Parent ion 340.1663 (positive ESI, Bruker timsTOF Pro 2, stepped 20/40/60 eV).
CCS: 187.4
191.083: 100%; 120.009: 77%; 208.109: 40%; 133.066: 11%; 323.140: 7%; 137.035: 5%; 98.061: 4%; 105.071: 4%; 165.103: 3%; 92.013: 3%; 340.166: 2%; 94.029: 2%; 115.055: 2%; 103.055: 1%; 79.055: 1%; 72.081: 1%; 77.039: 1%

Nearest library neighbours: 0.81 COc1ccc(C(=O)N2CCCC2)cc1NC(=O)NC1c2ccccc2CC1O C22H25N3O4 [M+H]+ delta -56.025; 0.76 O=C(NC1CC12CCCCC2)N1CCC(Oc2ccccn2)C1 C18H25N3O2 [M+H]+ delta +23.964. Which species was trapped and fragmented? [M+H]+. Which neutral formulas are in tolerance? C19H21N3O3 (+2.2 ppm), C17H23F2N3S (+2.8 ppm), C16H22F5NO (-9.2 ppm); 44 CHNOPSFCl formulas within 10 ppm. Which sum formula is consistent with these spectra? C19H21N3O3. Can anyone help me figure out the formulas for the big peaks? 323.140 C19H19N2O3+; 208.109 C10H14N3O2+; 191.083 C10H11N2O2+; 137.035 C6H5N2O2+; 133.066 C9H9O+; 120.009 C6H2NO2+; 105.071 C8H9+; 98.061 C5H8NO+. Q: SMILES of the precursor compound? N(C(=O)c1c[nH]c(C(=O)N2CCCC2)c1)C1c2ccccc2CC1O.
